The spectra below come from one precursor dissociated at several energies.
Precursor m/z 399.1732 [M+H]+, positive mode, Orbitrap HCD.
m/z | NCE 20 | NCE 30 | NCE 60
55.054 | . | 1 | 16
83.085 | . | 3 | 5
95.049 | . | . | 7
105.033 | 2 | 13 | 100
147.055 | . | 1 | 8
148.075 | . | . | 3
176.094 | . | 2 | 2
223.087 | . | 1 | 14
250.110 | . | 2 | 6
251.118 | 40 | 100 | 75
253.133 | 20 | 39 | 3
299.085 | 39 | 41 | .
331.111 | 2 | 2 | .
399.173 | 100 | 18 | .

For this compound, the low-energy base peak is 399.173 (C22H27N2O3S+) and the high-energy base peak is 105.033 (C7H5O+).
FRAGMENTS	299.085 C16H15N2O2S+, 253.133 C16H17N2O+, 251.118 C16H15N2O+, 223.087 C14H11N2O+, 105.033 C7H5O+, 55.054 C4H7+
FORMULA	C22H26N2O3S
SMILES	C1CCCC(S(=O)(=O)Nc2ccc3c(c2)N(C(=O)c2ccccc2)CCC3)C1
